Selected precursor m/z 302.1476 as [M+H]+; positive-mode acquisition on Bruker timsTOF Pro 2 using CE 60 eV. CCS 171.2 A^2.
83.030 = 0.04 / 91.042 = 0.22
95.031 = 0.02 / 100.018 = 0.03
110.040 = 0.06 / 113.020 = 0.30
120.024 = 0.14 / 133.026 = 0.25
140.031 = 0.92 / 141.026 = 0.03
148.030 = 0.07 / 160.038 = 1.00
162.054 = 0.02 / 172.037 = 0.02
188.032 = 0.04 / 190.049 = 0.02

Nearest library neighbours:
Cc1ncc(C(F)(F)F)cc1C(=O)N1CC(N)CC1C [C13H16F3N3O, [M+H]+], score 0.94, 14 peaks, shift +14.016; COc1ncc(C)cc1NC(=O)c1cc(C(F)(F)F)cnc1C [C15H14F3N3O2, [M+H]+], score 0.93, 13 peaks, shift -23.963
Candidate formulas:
C14H18F3N3O (+0.4 ppm), C11H20ClN7O (-4.9 ppm), C12H23F3NO2P (-5.1 ppm), C8H23N5O5S (-5.5 ppm), C7H15F4N9 (+5.5 ppm); 28 CHNOPSFCl formulas within 10 ppm
Q: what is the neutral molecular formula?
C14H18F3N3O
Major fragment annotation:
188.032 C8H5F3NO+, 160.038 C7H5F3N+, 120.024 C7H3FN+, 100.018 C7H2N+, 91.042 C6H5N+
Compound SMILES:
Cc1ncc(C(F)(F)F)cc1C(=O)N1CC(C)C(CN)C1
